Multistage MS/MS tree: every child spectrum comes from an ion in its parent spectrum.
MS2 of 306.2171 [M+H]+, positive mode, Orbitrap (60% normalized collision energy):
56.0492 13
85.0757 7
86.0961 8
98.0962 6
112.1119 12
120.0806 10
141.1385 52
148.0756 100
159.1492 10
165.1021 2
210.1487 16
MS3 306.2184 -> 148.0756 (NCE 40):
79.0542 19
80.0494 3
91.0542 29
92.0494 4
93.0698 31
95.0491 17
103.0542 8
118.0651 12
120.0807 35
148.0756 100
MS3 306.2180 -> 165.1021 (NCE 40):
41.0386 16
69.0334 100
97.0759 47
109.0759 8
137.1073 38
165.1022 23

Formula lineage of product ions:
C17H28N3O2+ -(C8H18N2O)-> C9H10NO+
C17H28N3O2+ -(C8H15NO)-> C9H13N2O+
Give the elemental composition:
C17H27N3O2
Enter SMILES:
CC(C)(O)CN1CCN(C(=O)c2cc3c([nH]2)CCCC3)CC1
